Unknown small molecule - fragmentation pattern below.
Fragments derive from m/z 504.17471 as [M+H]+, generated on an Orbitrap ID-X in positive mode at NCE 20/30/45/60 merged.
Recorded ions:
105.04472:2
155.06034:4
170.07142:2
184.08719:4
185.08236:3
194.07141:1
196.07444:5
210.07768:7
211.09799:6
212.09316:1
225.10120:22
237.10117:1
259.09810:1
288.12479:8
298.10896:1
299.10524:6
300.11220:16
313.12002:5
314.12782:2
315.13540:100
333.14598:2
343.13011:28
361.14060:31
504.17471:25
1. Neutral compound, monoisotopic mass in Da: 503.1681
2. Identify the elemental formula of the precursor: C26H21F3N7O+
3. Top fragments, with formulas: 343.13011 C19H15N6O+; 225.10120 C14H13N2O+; 210.07768 C11H8N5+
4. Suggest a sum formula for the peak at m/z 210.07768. C11H8N5+
5. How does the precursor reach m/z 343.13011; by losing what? C7H6F3N
6. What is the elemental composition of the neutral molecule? C26H20F3N7O
7. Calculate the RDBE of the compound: 19
8. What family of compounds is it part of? Anilides
9. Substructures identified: amide; aniline nitrogen; benzene ring; pyridine; pyrazole; pyrimidine; trifluoromethyl
10. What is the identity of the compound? NVP-BHG712
11. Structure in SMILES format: Cn1ncc2c(Nc3cc(C(=O)Nc4cccc(C(F)(F)F)c4)ccc3C)nc(-c3cccnc3)nc21
